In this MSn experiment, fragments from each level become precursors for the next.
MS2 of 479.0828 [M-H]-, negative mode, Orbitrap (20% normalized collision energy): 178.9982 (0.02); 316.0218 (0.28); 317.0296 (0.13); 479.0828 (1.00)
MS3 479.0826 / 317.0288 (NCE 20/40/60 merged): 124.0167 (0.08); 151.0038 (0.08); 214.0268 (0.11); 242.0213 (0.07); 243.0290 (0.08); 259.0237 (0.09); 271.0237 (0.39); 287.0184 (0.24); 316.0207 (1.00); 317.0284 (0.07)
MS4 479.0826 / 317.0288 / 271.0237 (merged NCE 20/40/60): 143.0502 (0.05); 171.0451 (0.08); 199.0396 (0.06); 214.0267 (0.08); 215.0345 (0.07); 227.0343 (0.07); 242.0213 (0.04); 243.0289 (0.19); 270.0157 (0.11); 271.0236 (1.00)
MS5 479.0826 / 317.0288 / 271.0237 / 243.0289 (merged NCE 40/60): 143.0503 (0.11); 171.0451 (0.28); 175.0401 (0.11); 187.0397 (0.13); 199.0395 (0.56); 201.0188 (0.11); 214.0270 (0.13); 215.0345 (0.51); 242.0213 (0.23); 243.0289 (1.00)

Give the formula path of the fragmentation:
C21H19O13-, minus C6H10O5 gives C15H9O8-, minus CH2O2 gives C14H7O6-, minus CO gives C13H7O5-
{"formula": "C21H20O13", "smiles": "O=c1c(OC2OC(CO)C(O)C(O)C2O)c(-c2cc(O)c(O)c(O)c2)oc2cc(O)cc(O)c12", "name": "myricetin-3-O-hexoside"}
